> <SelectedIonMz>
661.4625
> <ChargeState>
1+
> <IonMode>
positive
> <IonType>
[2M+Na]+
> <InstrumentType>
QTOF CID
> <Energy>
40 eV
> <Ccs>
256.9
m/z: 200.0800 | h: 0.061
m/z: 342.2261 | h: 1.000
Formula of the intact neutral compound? C17H29N5O. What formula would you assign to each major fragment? 342.2261 C17H29N5NaO+, 200.0800 C9H11N3NaO+. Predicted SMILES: N1(CC)CCCC(CNC(=O)NCc2cccc(N(C)C)n2)C1.
